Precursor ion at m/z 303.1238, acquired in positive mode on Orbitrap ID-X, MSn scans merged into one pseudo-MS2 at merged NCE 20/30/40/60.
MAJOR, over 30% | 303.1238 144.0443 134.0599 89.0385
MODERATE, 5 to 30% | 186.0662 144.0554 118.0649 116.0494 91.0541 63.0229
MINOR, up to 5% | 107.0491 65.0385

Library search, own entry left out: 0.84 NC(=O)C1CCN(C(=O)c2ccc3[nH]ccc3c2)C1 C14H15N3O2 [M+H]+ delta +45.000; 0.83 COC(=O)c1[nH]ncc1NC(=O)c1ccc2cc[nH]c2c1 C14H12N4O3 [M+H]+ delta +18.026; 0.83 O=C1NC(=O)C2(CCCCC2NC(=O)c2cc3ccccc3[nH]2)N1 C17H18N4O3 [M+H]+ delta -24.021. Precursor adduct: [M+H]+. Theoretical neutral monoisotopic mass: 302.1168. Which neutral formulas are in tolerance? C14H19FO6 (-0.1 ppm), C18H14N4O (-0.8 ppm), C15H20F2O2S (+4.4 ppm); 23 CHNOPSFCl formulas within 5 ppm. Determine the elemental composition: C18H14N4O. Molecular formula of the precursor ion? C18H15N4O+. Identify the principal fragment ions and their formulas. 144.0443 C9H6NO+, 118.0649 C8H8N+, 116.0494 C8H6N+. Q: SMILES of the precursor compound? O=C(Nc1cn[nH]c1-c1ccccc1)c1ccc2[nH]ccc2c1.
